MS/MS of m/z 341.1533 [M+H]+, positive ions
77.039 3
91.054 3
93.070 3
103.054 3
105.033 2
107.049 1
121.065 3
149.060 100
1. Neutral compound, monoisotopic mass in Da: 340.1457
2. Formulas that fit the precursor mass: C16H24N2O4S (+1.0 ppm), C9H19ClF2N10 (+2.8 ppm), C19H20F4O (+2.9 ppm), C18H26Cl2N2 (-3.8 ppm); 57 CHNOPSFCl formulas within 10 ppm
3. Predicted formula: C16H24N2O4S
4. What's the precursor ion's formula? C16H25N2O4S+
5. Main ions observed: 149.060 C9H9O2+, 93.070 C7H9+, 77.039 C6H5+
6. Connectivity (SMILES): CS(=O)(=O)NCC1CCCN(Cc2cccc3c2OCCO3)C1
7. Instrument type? Bruker timsTOF Pro 2
8. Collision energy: 40 eV
9. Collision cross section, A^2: 175.1
